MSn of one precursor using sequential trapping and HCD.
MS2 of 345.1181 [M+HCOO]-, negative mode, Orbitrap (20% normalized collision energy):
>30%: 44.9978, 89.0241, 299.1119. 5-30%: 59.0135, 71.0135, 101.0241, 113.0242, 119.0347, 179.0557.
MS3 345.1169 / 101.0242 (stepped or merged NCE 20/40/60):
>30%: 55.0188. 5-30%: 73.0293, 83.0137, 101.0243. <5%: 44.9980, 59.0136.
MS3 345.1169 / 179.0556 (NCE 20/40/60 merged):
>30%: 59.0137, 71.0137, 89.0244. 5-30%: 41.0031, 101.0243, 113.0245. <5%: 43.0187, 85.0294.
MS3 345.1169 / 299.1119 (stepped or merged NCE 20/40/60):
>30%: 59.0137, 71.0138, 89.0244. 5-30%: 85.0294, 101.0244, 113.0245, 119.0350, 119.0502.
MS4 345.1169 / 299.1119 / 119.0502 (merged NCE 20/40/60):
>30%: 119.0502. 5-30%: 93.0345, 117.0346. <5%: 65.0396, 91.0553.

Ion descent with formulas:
C15H21O9-, minus C11H16O6 gives C4H5O3-
C15H21O9-, minus C9H10O3 gives C6H11O6-
C15H21O9-, minus CH2O2 gives C14H19O7-, minus C6H12O6 gives C8H7O-
formula: C14H20O7
class: Carbohydrates and carbohydrate conjugates
smiles: OCC1OC(OCCc2ccc(O)cc2)C(O)C(O)C1O
name: Salidroside
